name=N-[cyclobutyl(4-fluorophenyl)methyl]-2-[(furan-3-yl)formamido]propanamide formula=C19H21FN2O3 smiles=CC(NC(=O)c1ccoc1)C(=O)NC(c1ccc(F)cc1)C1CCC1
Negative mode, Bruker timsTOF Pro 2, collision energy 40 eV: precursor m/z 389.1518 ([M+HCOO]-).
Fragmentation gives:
94.0299 (rel. 8), 110.0245 (rel. 5), 164.0345 (rel. 3), 247.1251 (rel. 9), 275.1198 (rel. 100), 343.1461 (rel. 56)
Ion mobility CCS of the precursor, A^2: 190.6
